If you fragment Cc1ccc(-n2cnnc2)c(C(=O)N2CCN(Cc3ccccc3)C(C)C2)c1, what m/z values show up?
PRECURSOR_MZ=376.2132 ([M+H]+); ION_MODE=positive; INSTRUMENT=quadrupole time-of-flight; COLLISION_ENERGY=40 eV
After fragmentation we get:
91.055 (100), 159.056 (11), 186.067 (16), 191.155 (2), 202.098 (3), 249.103 (3), 276.114 (6), 376.214 (9)
Ion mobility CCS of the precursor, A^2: 186.7
